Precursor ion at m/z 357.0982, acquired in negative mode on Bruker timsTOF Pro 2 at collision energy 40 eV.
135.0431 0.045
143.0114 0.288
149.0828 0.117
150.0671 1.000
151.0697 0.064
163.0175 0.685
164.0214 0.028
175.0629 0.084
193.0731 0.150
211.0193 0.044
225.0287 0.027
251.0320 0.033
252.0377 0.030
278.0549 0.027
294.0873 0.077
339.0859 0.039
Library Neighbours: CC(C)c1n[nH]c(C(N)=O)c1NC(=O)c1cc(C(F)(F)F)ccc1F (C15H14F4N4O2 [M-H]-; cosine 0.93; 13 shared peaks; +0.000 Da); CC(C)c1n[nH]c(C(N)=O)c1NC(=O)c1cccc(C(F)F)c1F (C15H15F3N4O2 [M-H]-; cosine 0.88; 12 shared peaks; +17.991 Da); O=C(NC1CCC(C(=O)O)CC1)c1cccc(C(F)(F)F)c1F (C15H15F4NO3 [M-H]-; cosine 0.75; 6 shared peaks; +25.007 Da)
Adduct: [M-H]-
Formula: C15H14F4N4O2
Smiles: c1(C(C)C)n[nH]c(C(N)=O)c1NC(=O)c1cccc(C(F)(F)F)c1F
